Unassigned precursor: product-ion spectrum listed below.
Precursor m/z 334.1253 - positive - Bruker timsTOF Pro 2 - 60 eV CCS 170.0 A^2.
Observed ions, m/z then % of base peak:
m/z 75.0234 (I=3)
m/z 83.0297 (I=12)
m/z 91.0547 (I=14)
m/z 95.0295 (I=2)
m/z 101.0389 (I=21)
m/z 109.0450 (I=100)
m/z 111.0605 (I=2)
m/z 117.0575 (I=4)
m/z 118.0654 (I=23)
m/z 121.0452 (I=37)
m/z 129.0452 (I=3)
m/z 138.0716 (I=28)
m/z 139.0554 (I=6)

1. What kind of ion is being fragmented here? [M+H]+
2. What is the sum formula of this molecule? C18H17F2NO3
3. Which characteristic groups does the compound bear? ester, amide, methoxy, benzene ring, aryl fluoride
4. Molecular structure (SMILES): COC(=O)C(CNC(=O)Cc1cccc(F)c1)c1ccc(F)cc1
